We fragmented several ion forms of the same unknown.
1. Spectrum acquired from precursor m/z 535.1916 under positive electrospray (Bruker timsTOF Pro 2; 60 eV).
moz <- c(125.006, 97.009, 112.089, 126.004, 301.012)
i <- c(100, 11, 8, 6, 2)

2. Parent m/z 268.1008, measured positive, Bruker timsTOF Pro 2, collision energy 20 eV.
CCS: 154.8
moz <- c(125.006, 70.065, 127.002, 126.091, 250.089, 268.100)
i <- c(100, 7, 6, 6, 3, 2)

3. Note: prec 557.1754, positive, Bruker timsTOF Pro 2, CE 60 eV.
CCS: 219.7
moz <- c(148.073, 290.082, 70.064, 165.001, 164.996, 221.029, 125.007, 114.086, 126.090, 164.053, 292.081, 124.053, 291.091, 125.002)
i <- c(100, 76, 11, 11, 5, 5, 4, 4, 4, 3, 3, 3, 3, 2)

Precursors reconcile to 267.0922 from 535.1916 as [2M+H]+, 267.0935 from 268.1008 as [M+H]+, 267.0931 from 557.1754 as [2M+Na]+.
Q: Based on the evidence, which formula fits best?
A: C13H17NO3S
Q: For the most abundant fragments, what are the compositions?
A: from the [M+H]+ precursor, 250.089 C13H16NO2S+, 126.091 C7H12NO+, 125.006 C6H5OS+, 70.065 C4H8N+
Q: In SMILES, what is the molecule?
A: Cc1cscc1C(=O)N(CC(C)C(=O)O)C1CC1
